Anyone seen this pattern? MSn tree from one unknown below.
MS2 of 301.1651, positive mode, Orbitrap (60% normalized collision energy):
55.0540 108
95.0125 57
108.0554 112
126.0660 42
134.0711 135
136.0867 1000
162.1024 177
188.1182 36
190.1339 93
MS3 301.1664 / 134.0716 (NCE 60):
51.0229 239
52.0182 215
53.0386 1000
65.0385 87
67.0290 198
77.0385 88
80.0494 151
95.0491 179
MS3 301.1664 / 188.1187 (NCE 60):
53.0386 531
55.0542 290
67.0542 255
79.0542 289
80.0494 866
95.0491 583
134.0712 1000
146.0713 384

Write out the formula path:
C16H21N4O2+, minus C9H13NO2 gives C7H8N3+
C16H21N4O2+, minus C5H7NO2 gives C11H14N3+
ADDUCT: [M+H]+
FORMULA: C16H20N4O2
SMILES: O=C(NC1CCN(c2cc(C3CC3)[nH]n2)CC1)c1ccco1
